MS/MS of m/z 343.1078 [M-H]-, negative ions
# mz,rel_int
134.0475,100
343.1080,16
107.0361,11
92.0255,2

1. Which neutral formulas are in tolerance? C16H17ClN6O (-0.5 ppm), C15H22Cl2N4O (-5.8 ppm), C8H17F5N4O5 (+9.2 ppm), C11H14F6N6 (-9.7 ppm); 79 CHNOPSFCl formulas within 10 ppm
2. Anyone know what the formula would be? C16H17ClN6O
3. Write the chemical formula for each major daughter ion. 134.0475 C5H4N5-
4. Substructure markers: 134.0475 = deprotonated adenine
5. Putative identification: 3-(6-amino-9H-purin-9-yl)-N-[(1R)-1-(3-chlorophenyl)ethyl]propanamide
6. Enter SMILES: CC(NC(=O)CCn1cnc2c(N)ncnc21)c1cccc(Cl)c1
7. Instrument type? Bruker timsTOF Pro 2
8. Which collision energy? 20/40/60 eV combined
9. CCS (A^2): 184.6
